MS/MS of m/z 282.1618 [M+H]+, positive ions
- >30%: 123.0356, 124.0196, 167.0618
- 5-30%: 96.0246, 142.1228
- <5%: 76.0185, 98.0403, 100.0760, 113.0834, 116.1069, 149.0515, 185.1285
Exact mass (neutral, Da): 281.1540. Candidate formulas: C14H20FN3O2 (+2.0 ppm), C12H25FNO3P (-3.9 ppm), C9H21ClFN7 (+5.1 ppm), C17H19N3O (+6.1 ppm), C9H23N5O3S (+8.4 ppm); 13 CHNOPSFCl formulas within 10 ppm. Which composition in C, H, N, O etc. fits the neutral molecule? C14H20FN3O2. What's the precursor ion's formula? C14H21FN3O2+. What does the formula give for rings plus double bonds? 6. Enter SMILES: CCC1CN(CCNC(=O)c2ncccc2F)CCO1. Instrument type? Bruker timsTOF Pro 2. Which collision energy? 40 eV. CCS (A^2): 163.2.
